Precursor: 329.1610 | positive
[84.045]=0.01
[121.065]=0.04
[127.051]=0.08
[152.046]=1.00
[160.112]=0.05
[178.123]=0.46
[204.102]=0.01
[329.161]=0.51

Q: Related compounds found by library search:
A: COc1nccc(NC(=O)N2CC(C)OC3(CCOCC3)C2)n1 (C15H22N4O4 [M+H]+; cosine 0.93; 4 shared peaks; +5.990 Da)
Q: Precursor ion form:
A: [M+H]+
Q: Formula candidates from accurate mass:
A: C17H20N4O3 (+0.6 ppm), C13H25FO8 (+1.2 ppm), C11H21N8O2P (+3.7 ppm), C10H17FN10O2 (+5.3 ppm), C13H26ClFN2O4 (-8.5 ppm); 44 CHNOPSFCl formulas within 10 ppm
Q: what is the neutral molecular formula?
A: C17H20N4O3
Q: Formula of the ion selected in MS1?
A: C17H21N4O3+
Q: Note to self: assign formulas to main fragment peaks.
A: 178.123 C11H16NO+; 160.112 C11H14N+; 152.046 C6H6N3O2+; 127.051 C5H7N2O2+; 121.065 C8H9O+
Q: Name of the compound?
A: N-(2-methoxypyrimidin-4-yl)-2-methyl-6-phenylmorpholine-4-carboxamide
Q: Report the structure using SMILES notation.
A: COc1nccc(NC(=O)N2CC(C)OC(c3ccccc3)C2)n1
Q: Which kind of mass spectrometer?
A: Bruker timsTOF Pro 2
Q: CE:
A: 20 eV
Q: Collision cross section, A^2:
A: 185.4
